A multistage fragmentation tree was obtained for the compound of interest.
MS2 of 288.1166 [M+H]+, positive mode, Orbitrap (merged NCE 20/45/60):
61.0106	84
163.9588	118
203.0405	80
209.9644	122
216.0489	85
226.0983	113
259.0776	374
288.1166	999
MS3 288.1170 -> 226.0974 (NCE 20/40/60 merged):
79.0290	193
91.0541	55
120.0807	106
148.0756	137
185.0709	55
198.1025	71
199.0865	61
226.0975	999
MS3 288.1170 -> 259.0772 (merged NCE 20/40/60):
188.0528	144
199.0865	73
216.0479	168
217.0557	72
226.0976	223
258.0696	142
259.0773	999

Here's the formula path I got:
C15H18N3OS+ -(C2H5)-> C13H13N3OS+
Which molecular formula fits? C15H17N3OS. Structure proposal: CCNc1nc(-c2ccc3c(c2)CC(=O)N3C)c(C)s1.
